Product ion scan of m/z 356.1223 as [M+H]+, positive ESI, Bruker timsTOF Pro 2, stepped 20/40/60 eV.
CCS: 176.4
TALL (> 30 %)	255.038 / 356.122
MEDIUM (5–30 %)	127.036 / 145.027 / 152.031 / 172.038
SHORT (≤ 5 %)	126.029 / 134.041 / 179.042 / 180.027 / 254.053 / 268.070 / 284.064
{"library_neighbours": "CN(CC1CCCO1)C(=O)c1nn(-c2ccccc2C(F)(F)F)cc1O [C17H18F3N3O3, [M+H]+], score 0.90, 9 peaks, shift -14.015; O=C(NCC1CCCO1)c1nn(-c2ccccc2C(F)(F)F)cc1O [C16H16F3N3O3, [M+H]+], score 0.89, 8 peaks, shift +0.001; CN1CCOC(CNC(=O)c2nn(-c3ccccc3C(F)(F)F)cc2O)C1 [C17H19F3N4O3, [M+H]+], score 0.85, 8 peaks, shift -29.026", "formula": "C16H16F3N3O3", "fragments": "255.038 C11H6F3N2O2+; 145.027 C7H4F3+", "smiles": "FC(F)(F)c1ccccc1-n1cc(O)c(C(=O)NCC2CCOC2)n1"}
